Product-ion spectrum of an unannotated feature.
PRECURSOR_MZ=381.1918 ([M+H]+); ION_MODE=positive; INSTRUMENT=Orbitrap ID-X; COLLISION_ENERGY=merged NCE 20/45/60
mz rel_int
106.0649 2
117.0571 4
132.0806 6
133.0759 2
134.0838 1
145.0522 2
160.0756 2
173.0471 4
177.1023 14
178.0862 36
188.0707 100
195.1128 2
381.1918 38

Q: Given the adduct [M+H]+, what is the neutral mass? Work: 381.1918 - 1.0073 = 380.1845 Da.
Candidates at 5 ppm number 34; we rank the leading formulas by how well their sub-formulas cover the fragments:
C21H24N4O3 -0.8 ppm, 100%
C16H25ClN8O +1.4 ppm, 100%
C15H25N8O2P +1.9 ppm, 100%
C14H24N10OS -2.6 ppm, 100%
C14H21FN10O2 +3.2 ppm, 100%
Tied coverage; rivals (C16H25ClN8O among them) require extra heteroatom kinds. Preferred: C21H24N4O3, -0.8 ppm, RDBE 12.
Fragments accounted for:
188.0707 C11H10NO2+, loss of C10H15N3O
177.1023 C10H13N2O+, loss of C11H12N2O2
173.0471 C10H7NO2+, loss of C11H18N3O
132.0806 C9H10N+, loss of C12H15N3O3
117.0571 C8H7N+, loss of C13H18N3O3
Substructure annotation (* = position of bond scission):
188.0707 *C(=O)c1ccc2c(c1)NC(=O)C2(C)C
177.1023 *Cc1cccc(N2CCOCC2)n1
Verdict: CC1(C)C(=O)Nc2cc(C(=O)NCc3cccc(N4CCOCC4)n3)ccc21 (formula C21H24N4O3).
